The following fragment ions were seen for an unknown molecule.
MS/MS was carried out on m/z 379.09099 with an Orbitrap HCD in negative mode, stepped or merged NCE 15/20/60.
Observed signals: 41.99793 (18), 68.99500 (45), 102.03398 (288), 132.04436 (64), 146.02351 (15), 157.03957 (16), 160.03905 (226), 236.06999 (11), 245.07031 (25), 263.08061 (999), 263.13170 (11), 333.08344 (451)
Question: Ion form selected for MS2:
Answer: [M+HCOO]-
Question: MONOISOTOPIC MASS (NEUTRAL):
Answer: 334.0929
Question: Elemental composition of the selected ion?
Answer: C18H14F3N2O4-
Question: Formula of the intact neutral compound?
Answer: C17H13F3N2O2
Question: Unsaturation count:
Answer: 11
Question: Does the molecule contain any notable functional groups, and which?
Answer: amide, alcohol, nitrile, benzene ring, trifluoromethyl
Question: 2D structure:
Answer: N#Cc1cccc(C(=O)NCC(O)(c2ccccc2)C(F)(F)F)c1
